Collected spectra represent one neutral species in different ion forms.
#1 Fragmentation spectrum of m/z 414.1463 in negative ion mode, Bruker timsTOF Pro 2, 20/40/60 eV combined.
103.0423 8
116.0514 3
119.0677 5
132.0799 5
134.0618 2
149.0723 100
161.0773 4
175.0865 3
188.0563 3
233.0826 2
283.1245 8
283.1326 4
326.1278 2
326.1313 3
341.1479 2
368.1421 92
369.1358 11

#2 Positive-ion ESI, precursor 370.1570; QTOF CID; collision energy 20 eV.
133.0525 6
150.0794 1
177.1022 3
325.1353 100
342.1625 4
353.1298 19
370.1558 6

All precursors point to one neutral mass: 369.1481 from 414.1463 as [M+HCOO]-, 369.1497 from 370.1570 as [M+H]+.
formula	C20H20FN3O3
fragments	from the [M+H]+ precursor, 353.1298 C20H18FN2O3+, 342.1625 C19H21FN3O2+, 325.1353 C19H18FN2O2+, 133.0525 C8H7NO+
smiles	NC(=O)Cc1ccc(NC2CC(=O)N(CCc3ccc(F)cc3)C2=O)cc1
